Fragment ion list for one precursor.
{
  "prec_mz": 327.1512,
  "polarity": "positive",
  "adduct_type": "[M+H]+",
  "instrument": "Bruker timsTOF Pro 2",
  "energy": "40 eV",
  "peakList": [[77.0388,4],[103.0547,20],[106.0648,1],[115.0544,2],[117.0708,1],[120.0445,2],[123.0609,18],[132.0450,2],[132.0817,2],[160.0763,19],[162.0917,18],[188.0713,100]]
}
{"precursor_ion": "C19H20FN2O2+", "fragments": "188.0713 C11H10NO2+, 123.0609 C8H8F+, 103.0547 C8H7+", "diagnostic_ions": "77.0388 = phenyl", "formula": "C19H19FN2O2", "rdbe": "11", "groups": "amide, lactam, benzene ring, aryl fluoride", "smiles": "O=C(NCCc1cccc(F)c1)c1ccc(N2CCCC2=O)cc1"}
